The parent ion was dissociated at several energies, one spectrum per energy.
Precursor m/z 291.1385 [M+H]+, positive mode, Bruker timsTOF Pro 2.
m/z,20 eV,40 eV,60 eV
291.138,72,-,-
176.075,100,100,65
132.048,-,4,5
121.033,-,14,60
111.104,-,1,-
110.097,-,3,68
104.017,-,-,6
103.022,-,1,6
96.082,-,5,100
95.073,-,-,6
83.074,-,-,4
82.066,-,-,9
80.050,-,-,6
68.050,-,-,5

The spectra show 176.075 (C7H14NO2S+) as the strongest signal at low energy, with 96.082 (C6H10N+) taking its place at high energy.
Formula: C12H22N2O4S
Smiles: CC1CCN(CC(=O)N2CCOCC2)CCS1(=O)=O
Name: 7-methyl-4-[2-(morpholin-4-yl)-2-oxoethyl]-1lambda6,4-thiazepane-1,1-dione
